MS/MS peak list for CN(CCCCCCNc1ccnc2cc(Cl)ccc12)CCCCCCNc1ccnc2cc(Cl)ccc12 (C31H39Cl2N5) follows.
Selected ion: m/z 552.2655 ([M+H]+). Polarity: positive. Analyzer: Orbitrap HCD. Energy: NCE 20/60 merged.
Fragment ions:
+++ (>30%): [179.0372 [C9H8ClN2+] / 261.1154 [C15H18ClN2+]]
++ (5-30%): [55.0543 [C4H7+] / 114.1278 [C7H16N+] / 156.0682 [C10H8N2+] / 164.0263 [C9H7ClN+] / 178.0294 [C9H7ClN2+] / 191.0372 [C10H8ClN2+] / 192.0450 [C10H9ClN2+] / 196.2061 [C13H26N+] / 205.0529 [C11H10ClN2+] / 219.0685 [C12H12ClN2+] / 552.2659 [C31H40Cl2N5+]]
+ (<5%): [58.0652 [C3H8N+] / 112.1120 [C7H14N+] / 126.1277 [C8H16N+]]
